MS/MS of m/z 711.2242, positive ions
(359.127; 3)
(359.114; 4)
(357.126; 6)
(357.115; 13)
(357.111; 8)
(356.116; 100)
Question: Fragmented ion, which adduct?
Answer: [2M+H]+
Question: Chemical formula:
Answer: C16H21NO6S
Question: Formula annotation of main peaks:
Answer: 356.116 C16H22NO6S+
Question: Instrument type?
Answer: Bruker timsTOF Pro 2
Question: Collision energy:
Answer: 20 eV
Question: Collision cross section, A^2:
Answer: 248.7
